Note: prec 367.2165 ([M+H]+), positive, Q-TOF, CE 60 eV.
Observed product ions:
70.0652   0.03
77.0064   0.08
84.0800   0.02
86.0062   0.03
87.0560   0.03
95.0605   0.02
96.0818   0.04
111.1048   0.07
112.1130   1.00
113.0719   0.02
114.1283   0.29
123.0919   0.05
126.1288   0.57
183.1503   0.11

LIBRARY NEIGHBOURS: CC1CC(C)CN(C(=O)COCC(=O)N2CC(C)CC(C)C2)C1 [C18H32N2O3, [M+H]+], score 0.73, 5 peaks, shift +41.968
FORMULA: C18H30N4O2S
SMILES: CCn1cc(C2CS(=O)CCN2CC(=O)N2C(C)CCCC2C)cn1
